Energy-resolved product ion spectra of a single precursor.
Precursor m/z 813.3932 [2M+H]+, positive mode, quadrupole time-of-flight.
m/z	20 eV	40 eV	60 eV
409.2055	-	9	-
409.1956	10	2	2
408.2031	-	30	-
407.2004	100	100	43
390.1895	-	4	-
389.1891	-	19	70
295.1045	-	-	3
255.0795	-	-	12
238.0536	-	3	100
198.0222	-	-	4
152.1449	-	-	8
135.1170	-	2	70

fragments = 389.1891 C21H29N2O3S+, 255.0795 C11H15N2O3S+, 238.0536 C11H12NO3S+, 135.1170 C10H15+
formula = C21H30N2O4S
smiles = Cc1ccc(S(=O)(=O)NC2CC2)cc1C(=O)NCC1CCC2(CCCCC2)O1
